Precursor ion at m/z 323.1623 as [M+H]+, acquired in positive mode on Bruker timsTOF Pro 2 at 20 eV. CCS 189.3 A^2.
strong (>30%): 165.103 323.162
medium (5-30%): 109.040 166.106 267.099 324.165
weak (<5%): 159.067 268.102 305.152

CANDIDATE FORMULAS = C19H21F3O (+1.8 ppm), C17H18N6O (+2.5 ppm), C13H26N2O5S (-3.8 ppm), C19H24F2S (-5.1 ppm), C10H23N6O4P (+9.9 ppm); 39 CHNOPSFCl formulas within 10 ppm
FORMULA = C17H18N6O
SMILES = CCC(C)n1nc(C(=O)Nc2nc3cc(C#N)ccc3[nH]2)cc1C
